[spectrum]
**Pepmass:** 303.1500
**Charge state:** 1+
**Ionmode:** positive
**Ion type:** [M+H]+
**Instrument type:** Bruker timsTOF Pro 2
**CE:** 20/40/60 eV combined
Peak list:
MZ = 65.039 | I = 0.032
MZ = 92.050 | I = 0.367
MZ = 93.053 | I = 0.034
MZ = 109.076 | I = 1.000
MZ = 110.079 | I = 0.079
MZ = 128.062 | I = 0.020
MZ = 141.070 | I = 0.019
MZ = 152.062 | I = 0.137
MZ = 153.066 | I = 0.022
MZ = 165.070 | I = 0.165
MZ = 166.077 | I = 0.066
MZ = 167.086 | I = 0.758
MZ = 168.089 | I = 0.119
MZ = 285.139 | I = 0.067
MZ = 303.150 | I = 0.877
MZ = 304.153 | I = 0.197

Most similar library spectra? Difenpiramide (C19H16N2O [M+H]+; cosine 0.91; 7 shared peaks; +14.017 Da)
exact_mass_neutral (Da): 302.1419
Formula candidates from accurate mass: C20H18N2O (+2.7 ppm), C15H18F4N2 (+7.0 ppm), C9H18N8O4 (-7.9 ppm); 32 CHNOPSFCl formulas within 10 ppm
What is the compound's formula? C20H18N2O
Main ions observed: 167.086 C13H11+, 165.070 C13H9+, 152.062 C12H8+, 109.076 C6H9N2+, 92.050 C6H6N+
Present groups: amide, benzene ring, pyridine
Suggested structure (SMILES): Cc1ccnc(NC(=O)Cc2ccc(-c3ccccc3)cc2)c1
Putative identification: 2-{[1,1'-biphenyl]-4-yl}-N-(4-methylpyridin-2-yl)acetamide
